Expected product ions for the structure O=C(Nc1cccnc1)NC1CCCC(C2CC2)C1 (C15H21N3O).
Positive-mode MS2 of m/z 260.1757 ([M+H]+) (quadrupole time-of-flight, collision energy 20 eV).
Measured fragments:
121.0401:999[C6H5N2O+] 260.1761:871[C15H22N3O+] 95.0605:352[C5H7N2+] 140.1439:162[C9H18N+] 123.1171:98[C9H15+] 81.0698:79[C6H9+]
Collision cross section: 173.8
